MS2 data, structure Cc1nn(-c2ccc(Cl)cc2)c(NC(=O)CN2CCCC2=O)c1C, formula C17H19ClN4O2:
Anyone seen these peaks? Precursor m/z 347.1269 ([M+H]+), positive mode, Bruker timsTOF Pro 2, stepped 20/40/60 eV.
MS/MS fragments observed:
High [30-100%]: 98.0611	222.0801	347.1274. Mid [5-30%]: 126.0556	146.0846. Low [0-5%]: 70.0668	145.0767	154.0429	164.0270	167.0375	234.0803.
